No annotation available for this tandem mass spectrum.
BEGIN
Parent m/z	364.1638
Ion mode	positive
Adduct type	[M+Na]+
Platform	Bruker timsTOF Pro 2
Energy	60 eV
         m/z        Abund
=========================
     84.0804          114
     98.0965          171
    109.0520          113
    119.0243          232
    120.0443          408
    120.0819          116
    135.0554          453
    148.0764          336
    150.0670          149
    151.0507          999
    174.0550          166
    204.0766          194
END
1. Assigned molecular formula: C19H23N3O3
2. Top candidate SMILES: Cc1cc(CN2CC(C(=O)N3CCCCC3)Oc3ccccc32)no1
